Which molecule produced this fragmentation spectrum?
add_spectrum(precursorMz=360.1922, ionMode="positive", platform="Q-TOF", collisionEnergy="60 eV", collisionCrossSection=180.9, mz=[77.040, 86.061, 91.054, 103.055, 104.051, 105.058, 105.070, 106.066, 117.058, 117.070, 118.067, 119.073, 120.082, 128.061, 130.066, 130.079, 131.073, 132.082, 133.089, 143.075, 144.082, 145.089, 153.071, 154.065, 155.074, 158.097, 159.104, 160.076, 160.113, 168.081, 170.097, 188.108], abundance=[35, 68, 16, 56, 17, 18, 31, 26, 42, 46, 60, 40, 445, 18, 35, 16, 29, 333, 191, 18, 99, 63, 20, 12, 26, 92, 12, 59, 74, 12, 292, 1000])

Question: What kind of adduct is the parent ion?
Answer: [M+H]+
Question: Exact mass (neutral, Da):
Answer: 359.1845
Question: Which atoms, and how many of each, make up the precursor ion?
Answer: C19H26N3O4+
Question: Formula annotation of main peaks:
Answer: 188.108 C12H14NO+; 132.082 C9H10N+; 120.082 C8H10N+
Question: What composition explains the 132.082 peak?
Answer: C9H10N+
Question: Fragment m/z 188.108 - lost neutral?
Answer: C7H12N2O3
Question: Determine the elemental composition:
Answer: C19H25N3O4
Question: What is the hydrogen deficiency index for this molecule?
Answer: 9
Question: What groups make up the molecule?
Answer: amide, lactam, alcohol, benzene ring, pyrrolidine
Question: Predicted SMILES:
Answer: CC(=O)N1CC(O)CC1C(=O)NC(C)c1ccc(N2CCCC2=O)cc1
Question: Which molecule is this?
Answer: (2R,4R)-1-acetyl-4-hydroxy-N-{1-[4-(2-oxopyrrolidin-1-yl)phenyl]ethyl}pyrrolidine-2-carboxamide
